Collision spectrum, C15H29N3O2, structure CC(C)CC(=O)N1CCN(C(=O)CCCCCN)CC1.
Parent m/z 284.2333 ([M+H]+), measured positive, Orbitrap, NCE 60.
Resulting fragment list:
mass/charge      RA (%)
=======================
    41.0385           4
    44.0494           4
    57.0697          20
    69.0697          13
    70.0649           3
    79.0540          13
    85.0646           2
    87.0915         100
    96.0805           3
    97.0646           2
   114.0912           3
   140.1070           2
   183.1494           5
